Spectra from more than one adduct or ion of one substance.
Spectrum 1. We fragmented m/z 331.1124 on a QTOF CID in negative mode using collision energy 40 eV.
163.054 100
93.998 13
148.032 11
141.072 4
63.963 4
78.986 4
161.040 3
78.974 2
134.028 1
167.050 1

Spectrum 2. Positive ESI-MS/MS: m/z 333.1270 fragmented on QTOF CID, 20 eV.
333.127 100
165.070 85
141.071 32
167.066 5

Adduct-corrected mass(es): 332.1197 from 331.1124 as [M-H]-; 332.1197 from 333.1270 as [M+H]+.
Formula: C17H20N2O3S
Fragments: from the [M+H]+ precursor, 141.071 C11H9+
Smiles: CS(=O)(=O)NC1CCN(C(=O)Cc2cccc3ccccc23)C1
